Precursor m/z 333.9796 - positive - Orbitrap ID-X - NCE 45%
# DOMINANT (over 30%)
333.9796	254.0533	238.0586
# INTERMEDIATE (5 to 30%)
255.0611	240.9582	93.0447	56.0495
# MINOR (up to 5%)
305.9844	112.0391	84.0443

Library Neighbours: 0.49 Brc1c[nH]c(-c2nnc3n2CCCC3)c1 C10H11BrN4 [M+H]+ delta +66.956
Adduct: [M+H]+
Formula: C11H7BrF3N3O
Groups: pyridine; trifluoromethyl; aryl bromide
Smiles: Oc1cccnc1Nc1ncc(C(F)(F)F)cc1Br
